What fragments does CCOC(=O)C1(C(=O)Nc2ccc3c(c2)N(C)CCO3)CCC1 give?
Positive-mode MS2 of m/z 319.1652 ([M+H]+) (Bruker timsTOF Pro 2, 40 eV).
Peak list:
MZ 81.033; abundance 25
MZ 99.044; abundance 100
MZ 148.076; abundance 6
MZ 149.073; abundance 9
MZ 163.087; abundance 12
MZ 164.095; abundance 21
MZ 171.081; abundance 2
MZ 175.050; abundance 4
MZ 187.087; abundance 10
MZ 190.074; abundance 15
MZ 191.082; abundance 22
MZ 199.087; abundance 3
MZ 203.082; abundance 3
MZ 215.082; abundance 6
MZ 215.118; abundance 3
MZ 216.089; abundance 7
MZ 217.098; abundance 19
MZ 227.118; abundance 3
MZ 245.093; abundance 74
MZ 273.124; abundance 5
